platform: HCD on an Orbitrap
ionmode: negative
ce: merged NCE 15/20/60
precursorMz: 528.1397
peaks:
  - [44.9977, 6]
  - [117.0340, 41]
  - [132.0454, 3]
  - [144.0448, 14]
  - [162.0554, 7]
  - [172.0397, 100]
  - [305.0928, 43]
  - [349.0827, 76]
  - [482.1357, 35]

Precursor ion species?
[M+HCOO]-
Monoisotopic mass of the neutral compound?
483.1430
Top-ranked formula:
C27H21N3O6
Peak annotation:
482.1357 C27H20N3O6-; 349.0827 C19H13N2O5-; 305.0928 C18H13N2O3-; 117.0340 C8H5O-; 44.9977 CHO2-
Structure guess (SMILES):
O=C(Cn1c(=O)n(Cc2ccc3c(c2)OCO3)c(=O)c2oc3ccccc3c21)NCc1ccccc1
